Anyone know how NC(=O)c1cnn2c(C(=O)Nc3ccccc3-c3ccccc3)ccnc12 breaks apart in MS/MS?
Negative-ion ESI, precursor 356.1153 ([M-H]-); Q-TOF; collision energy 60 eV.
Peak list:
{"mz": [67.0297,77.0139,91.0304,108.0199,116.0243,118.0400,120.0203,161.0466],
 "ab": [5,8,50,4,7,65,5,100]}
CCS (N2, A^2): 186.9
